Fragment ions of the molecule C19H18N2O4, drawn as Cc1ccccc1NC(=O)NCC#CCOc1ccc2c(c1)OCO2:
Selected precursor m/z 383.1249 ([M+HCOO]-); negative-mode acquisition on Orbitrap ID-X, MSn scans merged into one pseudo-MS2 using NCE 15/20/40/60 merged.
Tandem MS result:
{41.0031/10 | 41.9984/14 | 44.9978/39 | 51.0239/4 | 65.0032/2 | 66.0347/16 | 69.0346/4 | 79.0190/6 | 81.0346/3 | 91.0190/5 | 93.0346/6 | 108.0217/66 | 109.0295/32 | 129.0584/16 | 130.0662/42 | 135.0089/2 | 137.0240/40 | 172.0766/4 | 183.0564/4 | 199.0873/100}
